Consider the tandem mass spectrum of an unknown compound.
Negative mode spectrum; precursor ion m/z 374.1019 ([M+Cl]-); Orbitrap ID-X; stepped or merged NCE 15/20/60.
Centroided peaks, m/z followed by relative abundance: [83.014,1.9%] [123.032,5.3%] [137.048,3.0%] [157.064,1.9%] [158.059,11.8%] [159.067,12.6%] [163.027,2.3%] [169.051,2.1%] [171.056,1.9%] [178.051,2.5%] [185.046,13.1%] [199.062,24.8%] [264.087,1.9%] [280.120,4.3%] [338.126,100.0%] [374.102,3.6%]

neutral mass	339.1331
precursor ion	C17H17ClN5O3-
fragments	338.126 C17H16N5O3-, 280.120 C15H14N5O-, 199.062 C10H7N4O-, 185.046 C9H5N4O-, 159.067 C8H7N4-, 158.059 C8H6N4-
neutral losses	ClH (hydrogen chloride) to 338.126
formula	C17H17N5O3
rdbe	12
groups	amide; methoxy; benzene ring; pyridine
smiles	c1(-c2ncn[nH]2)cccc(NC(=O)Cn2cc(OC)c(=O)cc2C)c1
